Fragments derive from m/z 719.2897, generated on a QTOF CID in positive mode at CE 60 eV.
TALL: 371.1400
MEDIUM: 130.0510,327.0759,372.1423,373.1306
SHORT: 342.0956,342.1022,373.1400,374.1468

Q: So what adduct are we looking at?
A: [2M+Na]+
Q: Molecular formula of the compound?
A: C18H24N2O3S
Q: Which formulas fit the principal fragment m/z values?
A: 371.1400 C18H24N2NaO3S+
Q: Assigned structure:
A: CCOc1cc(C)c(C(C)C)cc1S(=O)(=O)Nc1cccc(C)n1
